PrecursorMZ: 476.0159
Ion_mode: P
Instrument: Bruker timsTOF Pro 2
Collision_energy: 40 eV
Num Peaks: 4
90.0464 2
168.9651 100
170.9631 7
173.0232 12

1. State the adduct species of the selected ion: [M+H]+
2. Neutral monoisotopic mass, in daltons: 475.0089
3. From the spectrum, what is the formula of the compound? C21H18BrNO5S
4. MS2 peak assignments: 173.0232 C10H5O3+, 168.9651 C7H6Br+
5. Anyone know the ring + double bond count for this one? 13
6. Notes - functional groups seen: amide; sulfone; benzene ring; aryl bromide
7. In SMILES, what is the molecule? c1(Br)cccc(CN(C(=O)c2cc3ccccc3oc2=O)C2CCS(=O)(=O)C2)c1
